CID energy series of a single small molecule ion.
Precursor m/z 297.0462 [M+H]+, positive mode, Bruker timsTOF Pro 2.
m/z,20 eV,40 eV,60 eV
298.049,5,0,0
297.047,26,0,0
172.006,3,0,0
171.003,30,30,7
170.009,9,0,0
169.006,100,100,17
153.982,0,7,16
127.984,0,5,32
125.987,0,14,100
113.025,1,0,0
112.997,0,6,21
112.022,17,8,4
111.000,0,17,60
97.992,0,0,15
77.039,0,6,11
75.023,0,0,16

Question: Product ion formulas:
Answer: 153.982 C7H3ClO2+; 125.987 C6H3ClO+; 112.022 C5H6NS+; 111.000 C6H4Cl+; 97.992 C5H3Cl+; 77.039 C6H5+; 75.023 C6H3+
Question: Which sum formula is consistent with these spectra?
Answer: C13H13ClN2O2S
Question: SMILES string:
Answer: COc1ccc(Cl)cc1C(=O)NCc1nc(C)cs1
